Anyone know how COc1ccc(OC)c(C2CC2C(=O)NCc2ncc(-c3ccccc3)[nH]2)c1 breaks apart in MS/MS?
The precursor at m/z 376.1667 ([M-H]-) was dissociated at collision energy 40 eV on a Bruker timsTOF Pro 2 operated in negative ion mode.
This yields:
tall (> 30 %): [220.0987 [C12H14NO3-], 173.0483]
medium (5–30 %): [205.0744 [C11H11NO3-], 143.0614 [C9H7N2-], 148.0525 [C7H6N3O-], 162.0687 [C8H8N3O-], 188.0718 [C11H10NO2-], 174.0321, 147.0458 [C9H7O2-], 361.1449 [C21H19N3O3-], 190.0515, 158.0607 [C10H8NO-]]
